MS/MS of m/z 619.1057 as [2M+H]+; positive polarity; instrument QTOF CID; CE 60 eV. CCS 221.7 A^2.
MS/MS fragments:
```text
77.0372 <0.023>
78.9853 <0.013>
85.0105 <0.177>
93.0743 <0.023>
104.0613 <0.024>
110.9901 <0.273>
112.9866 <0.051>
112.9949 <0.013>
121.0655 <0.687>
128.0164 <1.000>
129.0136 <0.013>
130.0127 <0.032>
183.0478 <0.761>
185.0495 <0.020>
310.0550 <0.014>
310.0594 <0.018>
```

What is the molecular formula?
C14H15NO3S2
What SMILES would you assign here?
CC(NC(=O)c1cccs1)c1ccc(S(C)(=O)=O)cc1
